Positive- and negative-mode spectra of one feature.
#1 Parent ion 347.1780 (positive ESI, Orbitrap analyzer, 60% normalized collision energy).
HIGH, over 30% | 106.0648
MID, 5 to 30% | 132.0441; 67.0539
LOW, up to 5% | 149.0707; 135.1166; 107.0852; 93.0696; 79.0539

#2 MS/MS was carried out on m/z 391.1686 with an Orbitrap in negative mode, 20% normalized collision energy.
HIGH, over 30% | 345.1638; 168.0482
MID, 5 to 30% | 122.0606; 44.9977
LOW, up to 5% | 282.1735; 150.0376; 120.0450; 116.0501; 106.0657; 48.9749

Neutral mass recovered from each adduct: 346.1707 from 347.1780 as [M+H]+; 346.1704 from 391.1686 as [M+HCOO]-.
formula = C19H26N2O2S
fragments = from the [M+H]+ precursor, 135.1166 C10H15+, 132.0441 C8H6NO+, 106.0648 C7H8N+, 93.0696 C7H9+, 67.0539 C5H7+
smiles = C[S+]([O-])Cc1ccccc1NC(=O)NC1CC2CC1C1CCCC21
